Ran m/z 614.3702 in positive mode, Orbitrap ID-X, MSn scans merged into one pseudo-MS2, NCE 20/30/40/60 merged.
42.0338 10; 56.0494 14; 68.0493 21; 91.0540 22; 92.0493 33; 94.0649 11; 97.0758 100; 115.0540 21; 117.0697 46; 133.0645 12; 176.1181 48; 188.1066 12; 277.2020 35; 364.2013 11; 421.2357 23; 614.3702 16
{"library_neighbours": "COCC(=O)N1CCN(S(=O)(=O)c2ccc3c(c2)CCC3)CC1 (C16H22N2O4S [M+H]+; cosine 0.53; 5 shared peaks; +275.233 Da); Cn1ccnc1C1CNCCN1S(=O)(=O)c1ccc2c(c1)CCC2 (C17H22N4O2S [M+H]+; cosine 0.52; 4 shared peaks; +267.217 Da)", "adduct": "[M+H]+", "candidate_formulas": "C36H47N5O4 (+0.2 ppm), C25H52FN7O7S (-0.6 ppm), C31H56ClF3NO3P (-1.5 ppm), C32H54F2N3O2PS (-2.1 ppm), C33H54ClF2N3OS (-2.4 ppm); 123 CHNOPSFCl formulas within 5 ppm", "formula": "C36H47N5O4", "rdbe": "16", "smiles": "CC(C)(C)NC(=O)C1CN(Cc2cccnc2)CCN1CC(O)CC(Cc1ccccc1)C(=O)NC1c2ccccc2CC1O", "name": "indinavir"}
